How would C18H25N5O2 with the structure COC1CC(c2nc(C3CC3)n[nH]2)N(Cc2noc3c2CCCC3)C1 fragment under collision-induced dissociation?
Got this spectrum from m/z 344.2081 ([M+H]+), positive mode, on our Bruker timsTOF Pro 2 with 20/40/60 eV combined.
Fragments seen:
136.0850 [0.10],
160.0880 [0.08],
189.1145 [0.07],
203.1187 [0.27],
221.1406 [0.33],
235.1450 [0.64],
344.2086 [1.00]
